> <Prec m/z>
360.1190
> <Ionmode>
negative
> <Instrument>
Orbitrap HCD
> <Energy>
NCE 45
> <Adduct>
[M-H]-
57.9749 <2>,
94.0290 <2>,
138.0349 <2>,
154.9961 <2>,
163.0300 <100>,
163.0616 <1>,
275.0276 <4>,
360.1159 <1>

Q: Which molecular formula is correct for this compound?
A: C18H20FN3O2S
Q: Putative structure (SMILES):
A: O=C(CCc1csc(NC(=O)c2ccc(F)cc2)n1)NC1CCCC1
